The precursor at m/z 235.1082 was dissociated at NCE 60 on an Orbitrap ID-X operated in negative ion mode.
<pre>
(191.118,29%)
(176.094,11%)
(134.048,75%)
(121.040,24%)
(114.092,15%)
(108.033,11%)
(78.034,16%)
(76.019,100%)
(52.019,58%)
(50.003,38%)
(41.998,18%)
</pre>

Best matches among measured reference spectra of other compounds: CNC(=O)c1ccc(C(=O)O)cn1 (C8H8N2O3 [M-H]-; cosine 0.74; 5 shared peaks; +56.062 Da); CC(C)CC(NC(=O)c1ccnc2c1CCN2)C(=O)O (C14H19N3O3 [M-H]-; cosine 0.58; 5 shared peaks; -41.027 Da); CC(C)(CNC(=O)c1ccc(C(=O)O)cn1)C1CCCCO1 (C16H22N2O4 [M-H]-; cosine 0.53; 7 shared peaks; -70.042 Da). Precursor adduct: [M-H]-. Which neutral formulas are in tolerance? C7H17ClN6O (+1.0 ppm), C10H18F2N2S (-1.7 ppm), C6H17N6O2P (+1.8 ppm), C12H16N2O3 (-2.6 ppm); 5 CHNOPSFCl formulas within 5 ppm. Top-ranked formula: C12H16N2O3. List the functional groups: carboxylic acid; amide; pyridine. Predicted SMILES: CC(C)(C)CNC(=O)c1ccc(C(=O)O)cn1. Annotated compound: 6-[(2,2-dimethylpropyl)carbamoyl]pyridine-3-carboxylic acid.
